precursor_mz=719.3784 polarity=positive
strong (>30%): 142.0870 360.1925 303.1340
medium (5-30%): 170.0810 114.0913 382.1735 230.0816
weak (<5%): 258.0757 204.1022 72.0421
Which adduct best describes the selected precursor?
[2M+H]+
Provide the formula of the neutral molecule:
C19H25N3O4
Can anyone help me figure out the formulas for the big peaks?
360.1925 C19H26N3O4+; 303.1340 C16H19N2O4+; 170.0810 C8H12NO3+; 142.0870 C7H12NO2+; 114.0913 C6H12NO+
Annotated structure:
c1(NC(=O)C2CCC(C(=O)N(C)C)O2)cc(C(=O)NC2CC2)ccc1C
Instrument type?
Bruker timsTOF Pro 2
CE:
stepped 20/40/60 eV
Collision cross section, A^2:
273.3
